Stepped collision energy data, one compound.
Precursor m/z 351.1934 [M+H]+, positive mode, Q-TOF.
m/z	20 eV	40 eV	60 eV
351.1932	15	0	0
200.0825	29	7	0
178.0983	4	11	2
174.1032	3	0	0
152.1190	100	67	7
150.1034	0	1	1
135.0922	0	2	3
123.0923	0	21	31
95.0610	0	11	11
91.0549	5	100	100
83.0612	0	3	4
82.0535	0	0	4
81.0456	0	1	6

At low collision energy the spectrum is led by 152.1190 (C8H14N3+); at high energy, 91.0549 (C7H7+) takes over.
FRAGMENTS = 200.0825 C11H10N3O+, 178.0983 C9H12N3O+, 152.1190 C8H14N3+, 123.0923 C7H11N2+, 95.0610 C5H7N2+, 91.0549 C7H7+
FORMULA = C19H22N6O
NAME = N-(1-benzyl-1H-pyrazol-3-yl)-3-(1H-imidazol-2-yl)piperidine-1-carboxamide
SMILES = O=C(Nc1ccn(Cc2ccccc2)n1)N1CCCC(c2ncc[nH]2)C1
